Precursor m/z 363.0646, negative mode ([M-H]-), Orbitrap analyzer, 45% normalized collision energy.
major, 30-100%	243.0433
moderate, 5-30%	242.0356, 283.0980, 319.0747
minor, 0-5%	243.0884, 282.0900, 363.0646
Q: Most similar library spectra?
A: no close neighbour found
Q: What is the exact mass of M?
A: 364.0727
Q: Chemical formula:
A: C19H13ClN4O2
Q: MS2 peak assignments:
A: 319.0747 C18H12ClN4-, 283.0980 C18H11N4-, 243.0433 C12H8ClN4-
Q: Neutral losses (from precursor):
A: CO2 (carbon dioxide) to 319.0747
Q: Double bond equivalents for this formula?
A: 15
Q: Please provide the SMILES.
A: O=C(O)c1cccc(Nc2c(-c3cccc(Cl)c3)nc3cnccn23)c1
Q: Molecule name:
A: 3-{[2-(3-chlorophenyl)imidazo[1,2-a]pyrazin-3-yl]amino}benzoic acid
